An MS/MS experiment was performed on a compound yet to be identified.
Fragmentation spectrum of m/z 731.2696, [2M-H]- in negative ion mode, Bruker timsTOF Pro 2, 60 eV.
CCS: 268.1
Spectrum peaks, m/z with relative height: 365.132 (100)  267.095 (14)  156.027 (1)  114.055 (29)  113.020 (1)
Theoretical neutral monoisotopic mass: 366.1391
Ion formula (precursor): C36H39F4N4O8-
Interpreted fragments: 365.132 C18H19F2N2O4-; 114.055 C5H8NO2-
Fragment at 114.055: C5H8NO2-
Which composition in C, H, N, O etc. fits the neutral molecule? C18H20F2N2O4
Equivalents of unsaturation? 9
Please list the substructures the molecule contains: carboxylic acid, amide, benzene ring, piperidine, aryl fluoride
Best-matching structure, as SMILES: O=C(NCC1(C(=O)O)CC1)C1CCN(C(=O)c2ccc(F)cc2F)CC1
